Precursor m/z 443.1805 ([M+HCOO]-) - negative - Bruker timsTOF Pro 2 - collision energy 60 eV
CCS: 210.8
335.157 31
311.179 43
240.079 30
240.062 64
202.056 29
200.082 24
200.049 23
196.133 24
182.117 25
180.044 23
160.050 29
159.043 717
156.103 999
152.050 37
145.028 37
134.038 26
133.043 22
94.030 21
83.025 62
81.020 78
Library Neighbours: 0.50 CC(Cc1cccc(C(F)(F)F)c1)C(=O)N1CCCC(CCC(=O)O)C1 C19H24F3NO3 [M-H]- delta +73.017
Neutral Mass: 398.1817
Formula: C20H25F3N2O3
Fragments: 159.043 C8H6F3-; 156.103 C8H14NO2-; 145.028 C7H4F3-
Name: 4-ethyl-N-(5-oxo-1-{[2-(trifluoromethyl)phenyl]methyl}pyrrolidin-3-yl)oxane-4-carboxamide
Smiles: C(c1ccccc1C(F)(F)F)N1CC(NC(=O)C2(CC)CCOCC2)CC1=O
